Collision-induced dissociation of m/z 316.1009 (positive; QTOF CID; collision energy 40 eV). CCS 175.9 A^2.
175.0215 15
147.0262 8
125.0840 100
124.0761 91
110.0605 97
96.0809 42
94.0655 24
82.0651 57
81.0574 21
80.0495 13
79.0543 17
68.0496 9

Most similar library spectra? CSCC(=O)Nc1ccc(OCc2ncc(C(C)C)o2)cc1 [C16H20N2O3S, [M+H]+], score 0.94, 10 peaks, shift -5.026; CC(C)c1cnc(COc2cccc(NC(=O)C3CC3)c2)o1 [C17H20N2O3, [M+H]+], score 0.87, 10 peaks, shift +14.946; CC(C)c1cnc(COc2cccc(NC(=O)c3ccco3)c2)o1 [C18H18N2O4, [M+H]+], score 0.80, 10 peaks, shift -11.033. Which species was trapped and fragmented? [M+H]+. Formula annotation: C17H17NO3S. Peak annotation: 125.0840 C7H11NO+, 124.0761 C7H10NO+, 110.0605 C6H8NO+, 96.0809 C6H10N+, 82.0651 C5H8N+. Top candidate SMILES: CC(C)c1cnc(CS(=O)(=O)c2ccc3ccccc3c2)o1.
